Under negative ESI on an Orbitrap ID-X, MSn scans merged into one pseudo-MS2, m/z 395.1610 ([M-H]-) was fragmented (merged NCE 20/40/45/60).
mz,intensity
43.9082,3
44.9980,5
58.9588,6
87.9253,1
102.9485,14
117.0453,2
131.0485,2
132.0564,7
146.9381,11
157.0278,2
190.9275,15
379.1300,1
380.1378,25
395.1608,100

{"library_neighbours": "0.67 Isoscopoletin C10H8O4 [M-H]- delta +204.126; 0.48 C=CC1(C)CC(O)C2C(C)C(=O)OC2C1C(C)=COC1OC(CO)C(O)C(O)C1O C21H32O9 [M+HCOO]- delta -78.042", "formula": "C23H20N6O", "class": "Benzodiazines", "groups": "methoxy, benzene ring, imidazole, pyrimidine", "smiles": "COc1cccc2c(NCc3ccccc3)nc(-n3c(N)nc4ccccc43)nc12"}
